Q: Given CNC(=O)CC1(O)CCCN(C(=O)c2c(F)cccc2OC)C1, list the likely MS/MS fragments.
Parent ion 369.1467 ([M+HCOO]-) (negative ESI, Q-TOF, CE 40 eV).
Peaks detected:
m/e        rel. int.  Annotation
--------------------------------
230.0828   100        C13H12NO3-
111.0243   42
183.0134   25
202.0486   24
218.0619   21         C12H9FNO2-
250.0902   21         C13H13FNO3-
213.0815   12
134.0400   12         C8H5FN-
148.0364   11
215.0608   10
216.0550   10
123.0245   9
148.0402   9          C8H6NO2-
160.0454   8
196.0209   8
216.0619   7
